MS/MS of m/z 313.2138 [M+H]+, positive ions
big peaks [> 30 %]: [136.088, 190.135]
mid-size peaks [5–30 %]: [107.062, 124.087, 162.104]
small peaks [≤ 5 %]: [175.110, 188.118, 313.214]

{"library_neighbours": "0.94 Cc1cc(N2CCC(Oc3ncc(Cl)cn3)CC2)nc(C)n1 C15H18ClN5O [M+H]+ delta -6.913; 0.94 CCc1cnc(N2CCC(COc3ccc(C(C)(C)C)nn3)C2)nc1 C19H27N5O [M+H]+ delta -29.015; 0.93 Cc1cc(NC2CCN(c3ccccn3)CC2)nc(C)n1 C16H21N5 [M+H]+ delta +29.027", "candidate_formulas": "C17H24N6 (+0.9 ppm), C16H29ClN4 (-5.0 ppm), C17H29FN2S (+9.5 ppm); 17 CHNOPSFCl formulas within 10 ppm", "formula": "C17H24N6", "fragments": "190.135 C11H16N3+, 162.104 C9H12N3+, 136.088 C7H10N3+", "groups": "piperidine, pyrimidine", "smiles": "CCc1cc(N2CCC(Nc3cc(C)nc(C)n3)CC2)ncn1", "instrument": "Bruker timsTOF Pro 2", "collision_energy": "40 eV", "ccs": "187.2"}
